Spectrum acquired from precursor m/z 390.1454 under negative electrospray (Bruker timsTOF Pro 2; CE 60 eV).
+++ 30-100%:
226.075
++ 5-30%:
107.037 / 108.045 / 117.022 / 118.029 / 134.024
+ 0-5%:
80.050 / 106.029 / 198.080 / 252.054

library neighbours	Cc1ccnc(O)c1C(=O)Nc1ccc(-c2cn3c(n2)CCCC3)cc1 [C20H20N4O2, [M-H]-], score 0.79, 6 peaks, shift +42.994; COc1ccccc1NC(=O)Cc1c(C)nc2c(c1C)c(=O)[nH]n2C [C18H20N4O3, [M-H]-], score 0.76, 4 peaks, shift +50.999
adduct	[M-H]-
candidate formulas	C22H21N3O4 (-1.4 ppm), C13H30ClN3O6S (-4.4 ppm), C10H18F5N9O2 (+5.9 ppm), C16H29ClF3NO2S (-8.4 ppm); 108 CHNOPSFCl formulas within 10 ppm
formula	C22H21N3O4
fragments	226.075 C13H10N2O2-, 134.024 C7H4NO2-, 108.045 C6H6NO-
smiles	CCOc1ccc(NC(=O)c2ccc(NC(=O)c3ccn(C)c(=O)c3)cc2)cc1
